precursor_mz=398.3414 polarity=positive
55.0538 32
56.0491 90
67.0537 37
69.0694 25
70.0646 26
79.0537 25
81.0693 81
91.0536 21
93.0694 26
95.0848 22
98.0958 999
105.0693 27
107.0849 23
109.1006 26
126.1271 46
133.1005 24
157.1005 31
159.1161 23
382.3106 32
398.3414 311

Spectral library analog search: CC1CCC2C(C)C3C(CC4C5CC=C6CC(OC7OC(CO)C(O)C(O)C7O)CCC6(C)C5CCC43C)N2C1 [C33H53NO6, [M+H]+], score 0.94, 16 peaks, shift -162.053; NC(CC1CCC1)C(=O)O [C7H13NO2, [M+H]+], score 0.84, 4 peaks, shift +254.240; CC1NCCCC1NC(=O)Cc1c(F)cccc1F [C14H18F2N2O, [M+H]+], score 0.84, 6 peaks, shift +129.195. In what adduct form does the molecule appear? [M+H]+. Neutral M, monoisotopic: 397.3345. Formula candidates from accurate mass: C17H41F2N7O (+0.1 ppm), C27H43NO (-0.9 ppm), C22H43F4N (+2.4 ppm); 5 CHNOPSFCl formulas within 5 ppm. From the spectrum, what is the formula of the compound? C27H43NO. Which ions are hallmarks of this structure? 70.0646 = pyrrolinium (proline/pyrrolidine immonium). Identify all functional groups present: alcohol, tertiary amine, piperidine, pyrrolidine, steroid-type tetracycle. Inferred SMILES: CC1CCC2C(C)C3C(CC4C5CC=C6CC(O)CCC6(C)C5CCC43C)N2C1. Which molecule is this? Solanidine. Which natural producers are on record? Solanum tuberosum, Veratrum taliense, Solanum chacoense and 16 more. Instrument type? Orbitrap ID-X. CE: NCE 75.
